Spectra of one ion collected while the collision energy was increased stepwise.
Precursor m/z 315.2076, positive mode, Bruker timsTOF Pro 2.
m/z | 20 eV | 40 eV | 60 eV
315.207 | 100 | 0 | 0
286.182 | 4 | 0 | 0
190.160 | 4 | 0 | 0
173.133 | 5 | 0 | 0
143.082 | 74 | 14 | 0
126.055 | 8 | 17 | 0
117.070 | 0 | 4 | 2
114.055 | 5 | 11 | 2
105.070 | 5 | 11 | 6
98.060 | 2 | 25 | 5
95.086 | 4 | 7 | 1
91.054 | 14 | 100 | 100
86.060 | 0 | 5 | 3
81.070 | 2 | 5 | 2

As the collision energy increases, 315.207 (C19H27N2O2+) gives way to 91.054 (C7H7+) as the dominant ion.
{"adduct": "[M+H]+", "formula": "C19H26N2O2", "smiles": "O=C(NC1CCCCC1Cc1ccccc1)C1CCC(=O)NC1"}
